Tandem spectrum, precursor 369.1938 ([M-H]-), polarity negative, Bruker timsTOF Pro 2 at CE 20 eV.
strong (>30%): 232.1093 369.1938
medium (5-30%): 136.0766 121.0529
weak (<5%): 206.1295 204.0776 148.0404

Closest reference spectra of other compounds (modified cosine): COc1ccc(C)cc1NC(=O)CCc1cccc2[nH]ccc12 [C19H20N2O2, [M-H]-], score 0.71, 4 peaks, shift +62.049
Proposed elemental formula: C20H26N4O3
Top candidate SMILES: CCc1nn(C)cc1C(=O)N1CCCC1C(=O)Nc1cc(C)ccc1OC
What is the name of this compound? 1-(3-ethyl-1-methyl-1H-pyrazole-4-carbonyl)-N-(2-methoxy-5-methylphenyl)pyrrolidine-2-carboxamide
